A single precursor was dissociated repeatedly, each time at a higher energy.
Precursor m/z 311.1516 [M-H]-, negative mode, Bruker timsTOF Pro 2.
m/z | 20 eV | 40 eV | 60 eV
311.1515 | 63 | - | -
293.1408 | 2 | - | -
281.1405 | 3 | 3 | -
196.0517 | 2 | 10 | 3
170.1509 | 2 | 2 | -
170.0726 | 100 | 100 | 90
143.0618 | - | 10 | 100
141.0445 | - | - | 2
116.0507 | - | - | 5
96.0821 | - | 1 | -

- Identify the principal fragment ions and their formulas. 170.0726 C10H8N3-
- From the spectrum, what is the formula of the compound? C17H20N4O2
- Which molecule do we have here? 2-(hydroxymethyl)-3-methyl-N-(2-phenylpyrimidin-5-yl)pyrrolidine-1-carboxamide
- What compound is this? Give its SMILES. CC1CCN(C(=O)Nc2cnc(-c3ccccc3)nc2)C1CO
